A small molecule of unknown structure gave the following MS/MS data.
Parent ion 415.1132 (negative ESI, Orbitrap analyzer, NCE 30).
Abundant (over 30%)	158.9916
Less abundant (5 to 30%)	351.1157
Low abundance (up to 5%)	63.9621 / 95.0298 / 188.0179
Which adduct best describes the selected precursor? [M-H]-. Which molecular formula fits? C21H21FN2O4S. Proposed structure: CN(C1CCc2c(CC(=O)O)c3ccccc3n2C1)S(=O)(=O)c1ccc(F)cc1.
